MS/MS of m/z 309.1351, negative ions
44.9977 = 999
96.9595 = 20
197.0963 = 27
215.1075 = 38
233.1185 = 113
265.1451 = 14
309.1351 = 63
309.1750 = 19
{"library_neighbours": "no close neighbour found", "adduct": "[M+HCOO]-", "formula": "C15H20O4", "rdbe": "6", "class": "Prenol lipids", "np_class": "Terpenoids > Sesquiterpenoids", "groups": "ketone; alcohol", "smiles": "CC1=C2C(=CC(C)(CO)C2O)C(=O)C(C)(O)C12CC2", "name": "(3S,6S,7R)-illudin S", "main_family": "Omphalotaceae", "instrument": "Orbitrap ID-X", "collision_energy": "merged NCE 15/20/60"}
